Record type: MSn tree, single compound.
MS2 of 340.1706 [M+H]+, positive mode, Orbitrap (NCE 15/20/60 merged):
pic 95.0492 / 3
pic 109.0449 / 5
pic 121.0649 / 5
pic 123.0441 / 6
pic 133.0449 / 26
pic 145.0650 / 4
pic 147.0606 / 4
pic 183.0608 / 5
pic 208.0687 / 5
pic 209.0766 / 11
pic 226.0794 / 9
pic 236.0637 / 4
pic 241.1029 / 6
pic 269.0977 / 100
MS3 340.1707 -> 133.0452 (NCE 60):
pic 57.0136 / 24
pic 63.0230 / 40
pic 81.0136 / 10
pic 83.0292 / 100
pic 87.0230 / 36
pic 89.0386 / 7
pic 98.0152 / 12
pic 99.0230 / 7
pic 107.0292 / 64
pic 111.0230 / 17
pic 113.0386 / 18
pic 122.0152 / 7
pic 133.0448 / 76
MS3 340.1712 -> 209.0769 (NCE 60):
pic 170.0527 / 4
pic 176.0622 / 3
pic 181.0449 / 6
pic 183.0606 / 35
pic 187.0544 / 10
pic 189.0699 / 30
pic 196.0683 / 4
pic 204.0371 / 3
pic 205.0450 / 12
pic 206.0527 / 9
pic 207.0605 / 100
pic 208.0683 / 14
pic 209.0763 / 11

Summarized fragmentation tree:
C21H23FNO2+ -(C12H17NO2)-> C9H6F+
C21H23FNO2+ -(C6H13NO2)-> C15H10F+
formula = C21H22FNO2
smiles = c12cc(OC)ccc1OCC(CN1CCCC1)=C2c1ccc(F)cc1
